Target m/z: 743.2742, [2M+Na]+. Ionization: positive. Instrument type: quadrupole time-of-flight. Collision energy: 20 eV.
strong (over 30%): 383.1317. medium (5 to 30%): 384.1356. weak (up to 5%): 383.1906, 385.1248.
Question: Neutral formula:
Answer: C18H21FN4OS
